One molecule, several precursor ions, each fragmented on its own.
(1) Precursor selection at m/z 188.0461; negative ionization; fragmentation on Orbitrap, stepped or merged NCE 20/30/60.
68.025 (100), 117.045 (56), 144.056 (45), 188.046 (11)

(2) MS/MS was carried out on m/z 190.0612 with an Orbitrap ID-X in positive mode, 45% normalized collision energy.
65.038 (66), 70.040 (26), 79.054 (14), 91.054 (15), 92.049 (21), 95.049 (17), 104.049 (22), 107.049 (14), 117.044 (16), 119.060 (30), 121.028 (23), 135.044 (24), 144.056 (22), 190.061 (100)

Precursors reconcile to 189.0534 from 188.0461 as [M-H]-, 189.0539 from 190.0612 as [M+H]+.
formula	C9H7N3O2
fragments	from the [M+H]+ precursor, 144.056 C8H6N3+; 121.028 C7H5O2+; 107.049 C7H7O+; 95.049 C6H7O+; 70.040 C2H4N3+
smiles	c1(-n2cncn2)cccc(C(=O)O)c1
